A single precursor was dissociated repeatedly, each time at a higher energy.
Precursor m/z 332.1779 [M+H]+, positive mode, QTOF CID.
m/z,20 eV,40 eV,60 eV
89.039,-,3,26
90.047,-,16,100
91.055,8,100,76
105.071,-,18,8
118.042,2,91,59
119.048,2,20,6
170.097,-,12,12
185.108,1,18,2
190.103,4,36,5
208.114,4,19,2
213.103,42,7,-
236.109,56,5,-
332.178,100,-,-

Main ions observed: 236.109 C13H15FNO2+; 208.114 C12H15FNO+; 190.103 C12H13FN+; 105.071 C5H10FO+; 91.055 C7H7+; 89.039 C4H6FO+
Composition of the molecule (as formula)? C18H22FN3O2
2D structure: Cc1cc(C)n(Cc2ccc(C(=O)N3CC(F)CC3CO)cc2)n1
